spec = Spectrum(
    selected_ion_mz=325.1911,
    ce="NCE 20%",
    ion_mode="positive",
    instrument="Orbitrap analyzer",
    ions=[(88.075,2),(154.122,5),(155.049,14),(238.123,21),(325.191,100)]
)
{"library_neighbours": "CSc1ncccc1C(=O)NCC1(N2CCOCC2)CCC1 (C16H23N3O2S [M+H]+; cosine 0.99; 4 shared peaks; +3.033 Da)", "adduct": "[M+H]+", "candidate_formulas": "C20H24N2O2 (+0.1 ppm), C13H24N8S (-2.0 ppm), C15H27F3N2S (-2.7 ppm), C15H25ClN6 (+2.8 ppm), C14H30Cl2N4 (-2.9 ppm); 14 CHNOPSFCl formulas within 5 ppm", "formula": "C20H24N2O2", "fragments": "238.123 C16H16NO+; 155.049 C11H7O+; 154.122 C9H16NO+", "smiles": "O=C(NCC1(N2CCOCC2)CCC1)c1cccc2ccccc12"}
